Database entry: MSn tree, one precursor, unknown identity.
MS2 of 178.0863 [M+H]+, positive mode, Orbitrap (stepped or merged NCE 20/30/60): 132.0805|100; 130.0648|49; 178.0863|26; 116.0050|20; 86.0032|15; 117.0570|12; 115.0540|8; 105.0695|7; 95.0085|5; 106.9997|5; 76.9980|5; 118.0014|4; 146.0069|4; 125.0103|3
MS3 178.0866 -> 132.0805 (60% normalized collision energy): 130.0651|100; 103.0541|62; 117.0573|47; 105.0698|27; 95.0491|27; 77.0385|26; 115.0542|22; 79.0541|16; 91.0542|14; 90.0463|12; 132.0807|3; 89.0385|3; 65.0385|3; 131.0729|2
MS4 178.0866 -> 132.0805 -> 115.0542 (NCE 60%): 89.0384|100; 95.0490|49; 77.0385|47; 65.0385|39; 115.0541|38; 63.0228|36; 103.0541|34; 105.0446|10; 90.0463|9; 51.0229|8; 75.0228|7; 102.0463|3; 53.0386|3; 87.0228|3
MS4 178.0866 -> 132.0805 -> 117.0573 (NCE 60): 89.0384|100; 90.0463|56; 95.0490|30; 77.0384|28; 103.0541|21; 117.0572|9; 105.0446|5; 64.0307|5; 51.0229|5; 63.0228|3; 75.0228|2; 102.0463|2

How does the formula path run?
C10H12NO2+ -(CH2O2)-> C9H10N+ -(H3N)-> C9H7+
C10H12NO2+ -(CH2O2)-> C9H10N+ -(CH3)-> C8H7N+
1. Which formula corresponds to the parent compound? C10H11NO2
2. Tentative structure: c12ccccc1CNC(C(=O)O)C2
